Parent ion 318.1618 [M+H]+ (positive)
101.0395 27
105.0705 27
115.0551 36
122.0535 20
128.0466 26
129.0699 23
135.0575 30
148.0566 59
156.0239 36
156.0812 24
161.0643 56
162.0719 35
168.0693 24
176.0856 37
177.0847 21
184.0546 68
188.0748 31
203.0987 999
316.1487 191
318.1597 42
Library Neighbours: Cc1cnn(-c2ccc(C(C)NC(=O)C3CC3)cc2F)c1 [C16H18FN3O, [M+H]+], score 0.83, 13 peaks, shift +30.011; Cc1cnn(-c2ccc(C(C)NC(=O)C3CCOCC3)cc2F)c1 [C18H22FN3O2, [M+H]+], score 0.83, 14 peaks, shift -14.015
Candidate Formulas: C9H22ClF2N7O (+0.9 ppm), C12H23F4N3S (-1.1 ppm), C17H20FN3O2 (+1.8 ppm), C11H22F3N3O4 (-5.4 ppm), C12H18F3N7 (-9.6 ppm); 29 CHNOPSFCl formulas within 10 ppm
Formula: C17H20FN3O2
Precursor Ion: C17H21FN3O2+
Groups: amide; benzene ring; pyrazole; aryl fluoride
Smiles: Cc1cnn(-c2ccc(C(C)NC(=O)C3CCCO3)cc2F)c1
Instrument: Bruker timsTOF Pro 2
Collision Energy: stepped 20/40/60 eV
Ccs: 183.1
